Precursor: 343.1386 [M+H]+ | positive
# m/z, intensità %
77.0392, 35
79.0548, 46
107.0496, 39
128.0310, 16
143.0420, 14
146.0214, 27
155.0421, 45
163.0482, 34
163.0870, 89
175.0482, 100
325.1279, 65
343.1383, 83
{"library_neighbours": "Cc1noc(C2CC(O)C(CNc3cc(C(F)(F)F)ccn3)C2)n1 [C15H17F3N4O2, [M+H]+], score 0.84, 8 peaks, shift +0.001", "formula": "C15H17F3N4O2", "fragments": "325.1279 C15H16F3N4O+; 175.0482 C7H6F3N2+; 163.0870 C9H11N2O+; 155.0421 C7H5F2N2+; 79.0548 C6H7+", "smiles": "Cc1noc(C2CC(O)C(CNc3cccc(C(F)(F)F)n3)C2)n1", "instrument": "Bruker timsTOF Pro 2", "collision_energy": "stepped 20/40/60 eV", "ccs": "178.6"}
